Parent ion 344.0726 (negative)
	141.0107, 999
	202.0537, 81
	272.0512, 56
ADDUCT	[M-H]-
CANDIDATE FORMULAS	C18H17Cl2N3 (-0.2 ppm), C12H22F2NO2PS2 (+0.3 ppm), C15H20ClNO4S (-0.8 ppm); 45 CHNOPSFCl formulas within 5 ppm
FORMULA	C15H20ClNO4S
FRAGMENTS	272.0512 C12H15ClNO2S-; 202.0537 C8H12NO3S-; 141.0107 C7H6ClO-
SMILES	Cc1ccc(Cl)c(OC(C)C(=O)NC2CCS(=O)(=O)CC2)c1
INSTRUMENT	Orbitrap ID-X
COLLISION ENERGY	NCE 30
